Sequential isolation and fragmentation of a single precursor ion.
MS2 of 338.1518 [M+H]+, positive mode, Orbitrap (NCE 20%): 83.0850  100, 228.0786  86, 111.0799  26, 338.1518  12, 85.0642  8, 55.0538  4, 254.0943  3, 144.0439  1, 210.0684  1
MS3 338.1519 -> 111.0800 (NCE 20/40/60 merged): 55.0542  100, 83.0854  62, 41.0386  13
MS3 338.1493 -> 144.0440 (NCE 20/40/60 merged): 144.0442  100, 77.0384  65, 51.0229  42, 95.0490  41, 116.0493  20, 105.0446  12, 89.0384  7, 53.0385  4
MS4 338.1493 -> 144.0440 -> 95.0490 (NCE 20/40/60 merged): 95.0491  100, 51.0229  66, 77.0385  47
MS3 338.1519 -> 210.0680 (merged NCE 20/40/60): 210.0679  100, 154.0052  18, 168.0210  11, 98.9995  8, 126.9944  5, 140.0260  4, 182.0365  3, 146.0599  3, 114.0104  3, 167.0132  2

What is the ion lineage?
C18H25ClNO3+ -(C11H14ClNO2)-> C7H11O+
C18H25ClNO3+ -(C9H19ClO2)-> C9H6NO+
C18H25ClNO3+ -(C7H12O2)-> C11H13ClNO+
- Formula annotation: C18H24ClNO3
- Inferred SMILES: O=C(Nc1cc(Cl)ccc1OCC1CCCO1)C1CCCCC1
